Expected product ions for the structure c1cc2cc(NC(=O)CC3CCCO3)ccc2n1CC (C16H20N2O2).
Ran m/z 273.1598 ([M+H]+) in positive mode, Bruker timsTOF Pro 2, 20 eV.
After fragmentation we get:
Mass	Relative	annotation
71.050	0.071	C4H7O+
159.092	0.035	C10H11N2+
161.108	1.000	C10H13N2+
187.087	0.089	C11H11N2O+
203.118	0.065	C12H15N2O+
213.103	0.021	C13H13N2O+
255.150	0.056	C16H19N2O+
273.160	0.228	C16H21N2O2+
Collision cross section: 168.2
